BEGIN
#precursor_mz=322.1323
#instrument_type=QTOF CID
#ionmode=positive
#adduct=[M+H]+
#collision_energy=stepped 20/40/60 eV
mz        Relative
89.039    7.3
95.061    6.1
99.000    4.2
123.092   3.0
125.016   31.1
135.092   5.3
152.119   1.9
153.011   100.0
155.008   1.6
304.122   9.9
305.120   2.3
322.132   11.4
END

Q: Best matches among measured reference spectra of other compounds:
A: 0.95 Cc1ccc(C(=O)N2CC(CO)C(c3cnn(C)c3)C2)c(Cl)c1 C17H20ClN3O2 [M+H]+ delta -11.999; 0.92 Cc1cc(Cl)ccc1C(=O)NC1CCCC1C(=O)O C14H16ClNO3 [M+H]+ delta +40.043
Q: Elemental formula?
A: C16H20ClN3O2
Q: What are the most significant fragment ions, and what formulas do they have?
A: 304.122 C16H19ClN3O+, 153.011 C8H6ClO+, 125.016 C7H6Cl+
Q: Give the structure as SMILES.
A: Cc1ccc(C(=O)NCC(CO)Cc2cnn(C)c2)c(Cl)c1
